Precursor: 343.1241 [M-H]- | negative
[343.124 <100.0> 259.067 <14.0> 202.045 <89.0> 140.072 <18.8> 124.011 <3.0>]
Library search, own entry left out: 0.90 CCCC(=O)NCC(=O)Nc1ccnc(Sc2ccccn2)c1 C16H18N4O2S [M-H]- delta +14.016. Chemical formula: C17H20N4O2S. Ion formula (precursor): C17H19N4O2S-. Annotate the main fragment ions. 259.067 C12H11N4OS-, 202.045 C10H8N3S-, 140.072 C7H10NO2-. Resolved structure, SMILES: CCC(C)C(=O)NCC(=O)Nc1ccnc(Sc2ccccn2)c1. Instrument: Bruker timsTOF Pro 2. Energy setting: 20 eV. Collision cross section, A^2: 192.9.
